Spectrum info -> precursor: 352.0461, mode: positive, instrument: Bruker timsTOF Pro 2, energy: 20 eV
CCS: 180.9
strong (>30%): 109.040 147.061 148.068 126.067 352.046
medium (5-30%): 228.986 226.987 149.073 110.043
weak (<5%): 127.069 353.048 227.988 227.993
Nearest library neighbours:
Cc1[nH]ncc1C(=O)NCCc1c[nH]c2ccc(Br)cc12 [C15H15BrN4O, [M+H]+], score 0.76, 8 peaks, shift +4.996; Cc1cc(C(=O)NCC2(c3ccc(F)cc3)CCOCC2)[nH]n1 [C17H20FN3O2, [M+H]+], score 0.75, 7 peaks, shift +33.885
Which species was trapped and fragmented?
[M+H]+
Anyone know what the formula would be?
C15H15BrFN3O
Major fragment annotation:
226.987 C10H9BrF+, 148.068 C10H9F+, 147.061 C10H8F+, 126.067 C5H8N3O+, 109.040 C5H5N2O+
What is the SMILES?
Cc1cc(C(=O)NC2CC(c3ccc(F)c(Br)c3)C2)[nH]n1
